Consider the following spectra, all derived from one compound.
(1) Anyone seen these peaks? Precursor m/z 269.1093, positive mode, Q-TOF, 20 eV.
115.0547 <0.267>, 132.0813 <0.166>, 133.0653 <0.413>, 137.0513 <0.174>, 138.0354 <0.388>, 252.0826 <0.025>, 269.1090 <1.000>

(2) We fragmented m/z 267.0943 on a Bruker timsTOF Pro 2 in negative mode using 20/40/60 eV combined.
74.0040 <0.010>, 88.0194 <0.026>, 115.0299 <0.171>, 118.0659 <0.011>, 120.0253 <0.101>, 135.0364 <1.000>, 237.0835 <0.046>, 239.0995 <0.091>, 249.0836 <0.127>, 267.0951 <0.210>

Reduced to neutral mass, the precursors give 268.1020 from 269.1093 as [M+H]+; 268.1016 from 267.0943 as [M-H]-.
FORMULA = C16H13FN2O
FRAGMENTS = from the [M+H]+ precursor, 137.0513 C7H6FN2+, 133.0653 C9H9O+, 132.0813 C9H10N+, 115.0547 C9H7+
SMILES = N#Cc1c(F)cccc1NC1c2ccccc2CC1O
